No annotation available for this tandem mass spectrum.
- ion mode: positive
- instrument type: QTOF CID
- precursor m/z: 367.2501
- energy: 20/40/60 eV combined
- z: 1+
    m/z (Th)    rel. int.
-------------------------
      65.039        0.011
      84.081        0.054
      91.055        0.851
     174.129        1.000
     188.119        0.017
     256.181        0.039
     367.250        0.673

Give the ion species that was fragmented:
[M+H]+
Formula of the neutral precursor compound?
C22H30N4O
Any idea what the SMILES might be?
C1CCN(Cc2ccccc2)C(C(=O)Nc2cnn(C3CCCC3)c2C)C1
